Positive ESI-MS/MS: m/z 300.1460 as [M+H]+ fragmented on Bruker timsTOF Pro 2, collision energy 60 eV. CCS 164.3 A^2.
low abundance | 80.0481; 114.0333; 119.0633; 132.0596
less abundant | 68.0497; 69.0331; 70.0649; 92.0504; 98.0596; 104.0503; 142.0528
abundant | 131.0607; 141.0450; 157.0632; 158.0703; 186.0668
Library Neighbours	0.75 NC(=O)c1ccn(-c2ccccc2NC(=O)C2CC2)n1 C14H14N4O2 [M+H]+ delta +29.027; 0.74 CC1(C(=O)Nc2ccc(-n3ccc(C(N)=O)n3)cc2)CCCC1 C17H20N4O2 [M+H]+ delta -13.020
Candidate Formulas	C7H19ClFN9O (+0.7 ppm), C15H17N5O2 (+1.7 ppm), C11H22FNO7 (+2.3 ppm), C14H22ClN3O2 (-4.4 ppm), C10H17F4N5O (+6.0 ppm); 26 CHNOPSFCl formulas within 10 ppm
Formula	C15H17N5O2
Rdbe	10
Smiles	NC(=O)c1ccn(-c2ccccc2NC(=O)C2CCNC2)n1
